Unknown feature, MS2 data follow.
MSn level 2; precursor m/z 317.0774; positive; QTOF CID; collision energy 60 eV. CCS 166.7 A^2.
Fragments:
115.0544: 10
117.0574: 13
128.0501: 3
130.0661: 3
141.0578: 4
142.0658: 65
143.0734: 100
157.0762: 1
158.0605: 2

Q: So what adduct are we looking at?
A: [M+H]+
Q: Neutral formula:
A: C13H14F2N2O3S
Q: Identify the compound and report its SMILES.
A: Cc1ccc(S(=O)(=O)NCC(F)(F)CO)c2cccnc12
